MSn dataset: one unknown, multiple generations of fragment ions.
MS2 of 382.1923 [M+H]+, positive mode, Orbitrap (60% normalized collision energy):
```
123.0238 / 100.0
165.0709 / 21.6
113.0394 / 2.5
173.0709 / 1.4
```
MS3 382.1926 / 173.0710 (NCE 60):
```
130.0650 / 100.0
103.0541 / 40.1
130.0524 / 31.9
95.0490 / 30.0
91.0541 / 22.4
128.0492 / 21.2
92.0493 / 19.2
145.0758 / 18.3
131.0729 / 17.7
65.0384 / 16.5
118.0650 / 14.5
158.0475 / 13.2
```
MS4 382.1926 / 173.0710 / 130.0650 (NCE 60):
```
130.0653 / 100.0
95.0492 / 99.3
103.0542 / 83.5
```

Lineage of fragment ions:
C22H25FN3O2+, minus C12H16FNO gives C10H9N2O+, minus CHNO gives C9H8N+
Molecular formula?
C22H24FN3O2
Any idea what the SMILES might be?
c12ccccc1n(C1CCN(CCCC(=O)c3ccc(F)cc3)CC1)c(=O)[nH]2
Identified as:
Benperidol
